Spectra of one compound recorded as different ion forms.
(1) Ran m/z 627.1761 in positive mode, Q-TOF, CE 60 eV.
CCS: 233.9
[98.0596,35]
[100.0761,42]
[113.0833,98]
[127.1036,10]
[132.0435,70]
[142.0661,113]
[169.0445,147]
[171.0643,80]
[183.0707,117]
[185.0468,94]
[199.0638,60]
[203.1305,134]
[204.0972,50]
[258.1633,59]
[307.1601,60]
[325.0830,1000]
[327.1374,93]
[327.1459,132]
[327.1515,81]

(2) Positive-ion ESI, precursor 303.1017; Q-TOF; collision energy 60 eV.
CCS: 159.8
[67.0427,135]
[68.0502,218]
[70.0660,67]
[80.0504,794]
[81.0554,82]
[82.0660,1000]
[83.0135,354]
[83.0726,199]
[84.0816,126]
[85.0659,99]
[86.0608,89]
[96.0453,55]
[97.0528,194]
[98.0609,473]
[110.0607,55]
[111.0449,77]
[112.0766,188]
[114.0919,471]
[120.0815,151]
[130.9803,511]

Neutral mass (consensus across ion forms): 302.0934 from 627.1761 as [2M+Na]+; 302.0944 from 303.1017 as [M+H]+
Question: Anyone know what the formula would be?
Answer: C12H18N2O5S
Question: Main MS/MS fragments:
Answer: from the [2M+Na]+ precursor, 325.0830 C12H18N2NaO5S+, 100.0761 C5H10NO+, 98.0596 C5H8NO+
Question: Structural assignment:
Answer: CNC(=O)C1(COC)CCCN1S(=O)(=O)c1ccoc1
